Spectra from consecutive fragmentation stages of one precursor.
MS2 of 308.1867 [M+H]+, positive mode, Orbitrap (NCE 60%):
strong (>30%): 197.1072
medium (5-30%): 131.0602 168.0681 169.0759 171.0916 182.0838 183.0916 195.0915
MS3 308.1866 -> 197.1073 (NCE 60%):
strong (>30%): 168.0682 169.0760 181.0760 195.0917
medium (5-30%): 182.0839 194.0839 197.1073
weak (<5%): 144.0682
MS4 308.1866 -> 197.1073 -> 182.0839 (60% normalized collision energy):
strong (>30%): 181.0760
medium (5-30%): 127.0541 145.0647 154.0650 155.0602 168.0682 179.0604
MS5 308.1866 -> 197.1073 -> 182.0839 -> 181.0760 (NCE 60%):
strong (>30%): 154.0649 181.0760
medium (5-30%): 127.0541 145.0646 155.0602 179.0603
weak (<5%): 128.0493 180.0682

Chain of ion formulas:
C18H22N5+ -(C5H9N3)-> C13H13N2+ -(CH3)-> C12H10N2+ -(H)-> C12H9N2+
Provide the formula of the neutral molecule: C18H21N5. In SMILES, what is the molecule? c1cnc2nc(C3CCN(CCn4cccn4)CC3)ccc2c1.
